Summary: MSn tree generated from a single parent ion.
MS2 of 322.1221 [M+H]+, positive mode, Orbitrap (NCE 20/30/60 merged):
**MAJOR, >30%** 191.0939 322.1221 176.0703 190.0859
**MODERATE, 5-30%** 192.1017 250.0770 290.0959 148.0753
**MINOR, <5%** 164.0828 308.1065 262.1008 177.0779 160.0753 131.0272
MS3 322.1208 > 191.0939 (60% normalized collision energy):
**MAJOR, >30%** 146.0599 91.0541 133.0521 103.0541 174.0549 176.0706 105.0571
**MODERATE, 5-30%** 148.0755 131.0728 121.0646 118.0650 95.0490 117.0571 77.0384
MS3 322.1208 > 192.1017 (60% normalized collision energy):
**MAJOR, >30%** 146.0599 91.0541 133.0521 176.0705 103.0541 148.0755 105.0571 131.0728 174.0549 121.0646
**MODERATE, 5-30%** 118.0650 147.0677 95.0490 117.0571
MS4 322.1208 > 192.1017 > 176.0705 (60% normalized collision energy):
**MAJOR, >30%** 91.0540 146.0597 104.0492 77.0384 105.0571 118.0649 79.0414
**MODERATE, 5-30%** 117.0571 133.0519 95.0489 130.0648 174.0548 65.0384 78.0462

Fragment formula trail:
C15H20N3O3S+ -(C4H7N2OS)-> C11H13NO2+
C15H20N3O3S+ -(C4H6N2OS)-> C11H14NO2+ -(CH4)-> C10H10NO2+
Deduce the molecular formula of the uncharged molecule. C15H19N3O3S. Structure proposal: COCc1nsc(N2CCc3cc(OC)c(OC)cc3C2)n1.
